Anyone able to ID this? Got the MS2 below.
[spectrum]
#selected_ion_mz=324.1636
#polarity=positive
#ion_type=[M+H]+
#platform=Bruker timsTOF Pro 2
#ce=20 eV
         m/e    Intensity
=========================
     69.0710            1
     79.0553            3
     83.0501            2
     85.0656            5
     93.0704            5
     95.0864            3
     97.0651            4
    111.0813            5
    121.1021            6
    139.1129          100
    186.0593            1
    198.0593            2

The [M+H]+ assignment implies a neutral mass of 324.1636 - 1.0073 = 323.1563 Da.
Elemental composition C17H25NO3S (+2.5 ppm, RDBE 6), picked from 26 formulas within 10 ppm.
What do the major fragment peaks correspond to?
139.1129 C9H15O+, loss of C8H11NO2S
121.1021 C9H13+, loss of C8H13NO3S
111.0813 C7H11O+, loss of C10H15NO2S
97.0651 C6H9O+, loss of C11H17NO2S
93.0704 C7H9+, loss of C10H17NO3S
85.0656 C5H9O+, loss of C12H17NO2S
Rough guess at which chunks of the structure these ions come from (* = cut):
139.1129 *C(C1CC1)C1CCCCO1
97.0651 *C(*)C1CCCCO1
85.0656 *C1CCCCO1
Everything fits N-[cyclopropyl(oxan-2-yl)methyl]-2-(ethanesulfonyl)aniline, C17H25NO3S, SMILES CCS(=O)(=O)c1ccccc1NC(C1CC1)C1CCCCO1.
The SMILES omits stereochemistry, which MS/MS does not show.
